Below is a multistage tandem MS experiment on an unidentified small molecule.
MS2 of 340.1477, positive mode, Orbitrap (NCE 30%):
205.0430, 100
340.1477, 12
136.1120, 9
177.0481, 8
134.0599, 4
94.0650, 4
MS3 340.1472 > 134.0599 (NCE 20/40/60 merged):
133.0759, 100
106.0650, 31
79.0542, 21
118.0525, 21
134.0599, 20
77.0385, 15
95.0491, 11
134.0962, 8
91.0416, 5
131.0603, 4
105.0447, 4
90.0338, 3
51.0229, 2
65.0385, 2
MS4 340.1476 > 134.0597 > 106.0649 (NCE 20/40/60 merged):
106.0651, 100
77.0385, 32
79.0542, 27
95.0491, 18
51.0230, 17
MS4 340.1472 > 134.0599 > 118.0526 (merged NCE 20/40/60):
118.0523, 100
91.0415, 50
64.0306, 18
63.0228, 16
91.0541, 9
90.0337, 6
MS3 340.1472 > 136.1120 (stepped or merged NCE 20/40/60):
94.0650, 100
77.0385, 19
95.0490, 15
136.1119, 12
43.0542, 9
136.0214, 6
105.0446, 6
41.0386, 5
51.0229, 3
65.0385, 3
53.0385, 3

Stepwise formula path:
C19H22N3OS+ -(C11H14N2S)-> C8H8NO+ -(CO)-> C7H8N+
C19H22N3OS+ -(C10H8N2OS)-> C9H14N+
- What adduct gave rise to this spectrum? [M+H]+
- Neutral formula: C19H21N3OS
- Assigned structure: Cc1cccc2[nH]c(SCC(=O)N(c3ccccc3)C(C)C)nc12
